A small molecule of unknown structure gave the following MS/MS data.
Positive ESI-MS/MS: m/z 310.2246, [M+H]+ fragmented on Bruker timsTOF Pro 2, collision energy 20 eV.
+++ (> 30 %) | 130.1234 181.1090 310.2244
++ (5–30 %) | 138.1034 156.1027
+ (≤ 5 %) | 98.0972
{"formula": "C15H27N5O2", "smiles": "COC1CCN(C(=O)NCc2n[nH]c(C(C)(C)C)n2)CC1C"}
